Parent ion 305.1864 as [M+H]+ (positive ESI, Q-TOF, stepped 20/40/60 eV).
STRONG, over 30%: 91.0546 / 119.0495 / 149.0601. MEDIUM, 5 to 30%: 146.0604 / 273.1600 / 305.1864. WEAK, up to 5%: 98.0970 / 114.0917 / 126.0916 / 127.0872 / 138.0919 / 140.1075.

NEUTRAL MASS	304.1787
FORMULA	C17H24N2O3
SMILES	COCc1ccccc1C(=O)NCC1CN(C2CC2)CCO1
